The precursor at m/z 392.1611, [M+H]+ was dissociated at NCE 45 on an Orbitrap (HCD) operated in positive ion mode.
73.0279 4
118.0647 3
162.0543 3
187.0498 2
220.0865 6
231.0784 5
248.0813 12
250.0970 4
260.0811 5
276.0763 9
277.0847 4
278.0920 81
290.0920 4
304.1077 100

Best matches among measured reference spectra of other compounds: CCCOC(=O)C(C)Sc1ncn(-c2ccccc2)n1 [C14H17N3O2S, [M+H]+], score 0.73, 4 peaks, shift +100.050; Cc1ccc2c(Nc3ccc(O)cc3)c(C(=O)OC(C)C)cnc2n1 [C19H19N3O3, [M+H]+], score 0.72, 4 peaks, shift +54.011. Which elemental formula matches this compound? C22H21N3O4. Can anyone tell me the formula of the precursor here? C22H22N3O4+. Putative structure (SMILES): C#Cc1cccc(Nc2ncnc3cc4c(cc23)OCCOCCOCCO4)c1. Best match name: Icotinib.
